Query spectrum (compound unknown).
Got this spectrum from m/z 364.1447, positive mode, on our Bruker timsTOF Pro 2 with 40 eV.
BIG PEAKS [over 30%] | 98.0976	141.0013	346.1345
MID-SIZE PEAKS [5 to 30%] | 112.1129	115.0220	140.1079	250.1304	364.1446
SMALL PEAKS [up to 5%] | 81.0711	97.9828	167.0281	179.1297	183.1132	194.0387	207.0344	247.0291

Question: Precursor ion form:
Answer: [M+H]+
Question: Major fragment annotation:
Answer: 346.1345 C16H20N5O2S+; 250.1304 C11H16N5O2+; 247.0291 C10H7N4O2S+; 141.0013 C6H5O2S+; 140.1079 C8H14NO+; 115.0220 C5H7OS+; 112.1129 C7H14N+; 98.0976 C6H12N+
Question: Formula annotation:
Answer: C16H21N5O3S
Question: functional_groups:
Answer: amide, methoxy, thiophene
Question: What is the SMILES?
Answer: COc1csc(C(=O)Nc2ncn(CC(=O)N3CCCCCC3)n2)c1
Question: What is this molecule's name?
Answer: N-{1-[2-(azepan-1-yl)-2-oxoethyl]-1H-1,2,4-triazol-3-yl}-4-methoxythiophene-2-carboxamide
